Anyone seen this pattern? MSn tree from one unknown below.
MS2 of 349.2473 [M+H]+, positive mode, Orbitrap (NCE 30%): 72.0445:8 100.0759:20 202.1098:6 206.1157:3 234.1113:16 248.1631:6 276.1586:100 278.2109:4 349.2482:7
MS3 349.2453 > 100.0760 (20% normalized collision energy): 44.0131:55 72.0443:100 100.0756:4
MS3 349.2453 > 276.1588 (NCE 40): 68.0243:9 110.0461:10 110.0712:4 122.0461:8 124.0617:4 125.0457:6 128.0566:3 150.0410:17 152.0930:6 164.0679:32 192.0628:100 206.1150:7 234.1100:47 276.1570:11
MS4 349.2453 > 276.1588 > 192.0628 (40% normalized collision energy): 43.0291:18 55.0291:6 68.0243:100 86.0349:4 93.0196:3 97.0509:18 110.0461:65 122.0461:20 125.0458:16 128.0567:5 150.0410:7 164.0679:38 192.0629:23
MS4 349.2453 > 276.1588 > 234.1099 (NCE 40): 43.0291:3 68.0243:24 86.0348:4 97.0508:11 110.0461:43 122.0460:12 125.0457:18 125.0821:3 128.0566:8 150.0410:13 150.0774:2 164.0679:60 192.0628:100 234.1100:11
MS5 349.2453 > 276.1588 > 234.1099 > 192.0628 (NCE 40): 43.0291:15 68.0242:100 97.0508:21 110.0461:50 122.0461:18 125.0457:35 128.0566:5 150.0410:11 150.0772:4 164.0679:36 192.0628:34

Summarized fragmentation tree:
C16H29N8O+ -(C11H19N7)-> C5H10NO+
C16H29N8O+ -(C4H11N)-> C12H18N7O+ -(C3H6)-> C9H12N7O+ -(C3H6)-> C6H6N7O+
FORMULA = C16H28N8O
NAME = 2-[[4,6-bis(isopropylamino)-1,3,5-triazin-2-yl](cyano)amino]-N,N-diethylacetamide
SMILES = CCN(CC)C(=O)CN(C#N)c1nc(NC(C)C)nc(NC(C)C)n1
